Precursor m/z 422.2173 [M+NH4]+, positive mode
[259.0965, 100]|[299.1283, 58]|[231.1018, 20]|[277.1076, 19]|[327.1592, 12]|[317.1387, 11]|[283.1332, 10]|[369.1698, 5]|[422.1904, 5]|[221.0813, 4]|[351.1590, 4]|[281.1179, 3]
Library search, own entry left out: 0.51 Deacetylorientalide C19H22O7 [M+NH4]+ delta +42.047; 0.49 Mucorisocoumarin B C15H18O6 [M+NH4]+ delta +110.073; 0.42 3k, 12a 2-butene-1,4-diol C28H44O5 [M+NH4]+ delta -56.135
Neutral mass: 404.1835
Which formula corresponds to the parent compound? C22H28O7
Can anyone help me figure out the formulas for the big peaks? 369.1698 C22H25O5+; 327.1592 C20H23O4+; 317.1387 C18H21O5+; 299.1283 C18H19O4+; 283.1332 C18H19O3+; 277.1076 C15H17O5+; 259.0965 C15H15O4+; 231.1018 C14H15O3+
What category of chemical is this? Organoheterocyclic compounds > Furofurans
Classification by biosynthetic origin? Polyketides; Linear polyketides; Linear polyenes
What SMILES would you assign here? c1c(OC)c(C)c(C=CC=CC=CC2OC3OC(C)C(C)(O)C3(C)C2O)oc1=O
Q: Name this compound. Asteltoxin C
MS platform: Orbitrap ID-X
Which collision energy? 20% (normalized)
